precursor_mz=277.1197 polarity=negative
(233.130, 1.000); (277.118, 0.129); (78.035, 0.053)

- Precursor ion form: [M-H]-
- So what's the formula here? C14H18N2O4
- Report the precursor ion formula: C14H17N2O4-
- Determine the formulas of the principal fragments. 233.130 C13H17N2O2-; 78.035 C5H4N-
- Can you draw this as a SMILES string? CC(NC(=O)c1ccc(C(=O)O)nc1)C1CCOCC1
- Name: 5-{[1-(oxan-4-yl)ethyl]carbamoyl}pyridine-2-carboxylic acid
- Which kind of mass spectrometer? Bruker timsTOF Pro 2
- Energy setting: 20 eV
- CCS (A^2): 166.9
